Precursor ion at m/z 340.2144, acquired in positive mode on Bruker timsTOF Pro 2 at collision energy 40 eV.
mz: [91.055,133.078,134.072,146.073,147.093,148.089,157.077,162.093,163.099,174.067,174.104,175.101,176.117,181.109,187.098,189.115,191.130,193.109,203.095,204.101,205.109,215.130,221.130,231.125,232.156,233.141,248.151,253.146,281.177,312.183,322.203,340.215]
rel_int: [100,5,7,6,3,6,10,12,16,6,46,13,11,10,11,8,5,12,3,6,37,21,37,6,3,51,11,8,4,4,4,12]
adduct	[M+H]+
formula	C19H25N5O
smiles	c1(CNC2CCN(c3nc(C(=O)NC)nc(C)c3C)C2)ccccc1
name	4-[(3R)-3-(benzylamino)pyrrolidin-1-yl]-N,5,6-trimethylpyrimidine-2-carboxamide
